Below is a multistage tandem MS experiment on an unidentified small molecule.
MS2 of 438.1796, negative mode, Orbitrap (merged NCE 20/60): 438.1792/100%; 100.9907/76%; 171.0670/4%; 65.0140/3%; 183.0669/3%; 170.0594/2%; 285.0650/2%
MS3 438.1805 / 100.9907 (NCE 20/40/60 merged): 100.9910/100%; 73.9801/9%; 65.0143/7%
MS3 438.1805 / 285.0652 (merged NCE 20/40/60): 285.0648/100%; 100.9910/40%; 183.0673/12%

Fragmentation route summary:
C22H25ClN7O-, minus C19H23N5O gives C3H2ClN2-
C22H25ClN7O-, minus C9H15NO gives C13H10ClN6-
Q: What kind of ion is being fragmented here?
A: [M-H]-
Q: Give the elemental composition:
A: C22H26ClN7O
Q: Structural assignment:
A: C1CCC(C(=O)N2CCCC2)CN1c1ccc2[nH]c(C3(n4cc(Cl)cn4)CC3)nc2n1
